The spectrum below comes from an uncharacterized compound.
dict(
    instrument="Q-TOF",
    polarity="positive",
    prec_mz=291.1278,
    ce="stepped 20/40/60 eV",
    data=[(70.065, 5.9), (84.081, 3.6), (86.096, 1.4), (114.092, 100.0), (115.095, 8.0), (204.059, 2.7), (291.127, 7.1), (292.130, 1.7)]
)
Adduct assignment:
[M+H]+
Formula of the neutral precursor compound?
C14H18N4OS
Translate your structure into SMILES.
c1ccc(-n2cnc(SCCN3CCOCC3)n2)cc1
